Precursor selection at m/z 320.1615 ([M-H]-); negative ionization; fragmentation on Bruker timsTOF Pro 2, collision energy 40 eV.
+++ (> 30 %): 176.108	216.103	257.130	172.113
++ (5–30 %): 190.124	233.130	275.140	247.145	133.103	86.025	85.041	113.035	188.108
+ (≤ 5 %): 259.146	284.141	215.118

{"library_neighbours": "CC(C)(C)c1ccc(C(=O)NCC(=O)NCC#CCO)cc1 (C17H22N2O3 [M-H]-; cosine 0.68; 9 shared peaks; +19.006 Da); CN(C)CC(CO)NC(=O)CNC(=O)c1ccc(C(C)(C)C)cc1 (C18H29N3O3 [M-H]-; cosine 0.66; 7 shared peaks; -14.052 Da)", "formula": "C16H23N3O4", "smiles": "CC(C)(C)c1ccc(C(=O)NCC(=O)NCC(O)C(N)=O)cc1"}
